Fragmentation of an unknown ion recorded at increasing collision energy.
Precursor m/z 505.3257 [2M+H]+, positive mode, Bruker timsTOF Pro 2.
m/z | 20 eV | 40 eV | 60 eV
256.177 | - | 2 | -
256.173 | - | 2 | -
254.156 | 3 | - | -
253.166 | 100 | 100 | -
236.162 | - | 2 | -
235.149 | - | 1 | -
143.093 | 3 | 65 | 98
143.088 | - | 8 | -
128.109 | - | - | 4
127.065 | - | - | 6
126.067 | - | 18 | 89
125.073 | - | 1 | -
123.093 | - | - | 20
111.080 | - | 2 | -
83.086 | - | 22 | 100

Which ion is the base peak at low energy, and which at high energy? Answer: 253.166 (C12H21N4O2+) and 83.086 (C6H11+), respectively.
1. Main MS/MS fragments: 253.166 C12H21N4O2+; 143.093 C5H11N4O+; 126.067 C5H8N3O+; 83.086 C6H11+
2. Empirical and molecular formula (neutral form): C12H20N4O2
3. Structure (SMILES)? O=C(NCCCc1n[nH]c(=O)[nH]1)C1CCCCC1
